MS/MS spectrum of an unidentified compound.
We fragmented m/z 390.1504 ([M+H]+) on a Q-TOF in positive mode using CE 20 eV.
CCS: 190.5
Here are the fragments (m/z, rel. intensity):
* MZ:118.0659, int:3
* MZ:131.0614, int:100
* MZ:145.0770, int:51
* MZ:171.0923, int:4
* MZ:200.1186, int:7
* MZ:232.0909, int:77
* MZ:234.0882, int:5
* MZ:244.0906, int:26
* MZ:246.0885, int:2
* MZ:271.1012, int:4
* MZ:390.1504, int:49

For [M+H]+ the neutral molecule weighs 390.1504 - 1.0073 = 389.1431.
Of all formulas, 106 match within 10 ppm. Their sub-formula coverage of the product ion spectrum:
C11H19F4N7O4 -0.9 ppm, 100%
C14H18F3N7O3 +2.1 ppm, 100%
C20H19N7S +2.2 ppm, 100%
Candidates C20H19N7S and C11H19F4N7O4 share identical fragment coverage; final call C20H19N7S (+2.2 ppm, RDBE 15).
Product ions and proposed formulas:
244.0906 C13H14N3S+, loss of C7H6N4
232.0909 C12H14N3S+, loss of C8H6N4
200.1186 C12H14N3+, loss of C8H6N4S
Pretty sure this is C=CCn1c(SCc2nnnn2-c2ccccc2)nnc1-c1ccccc1C - formula checks out as C20H19N7S.
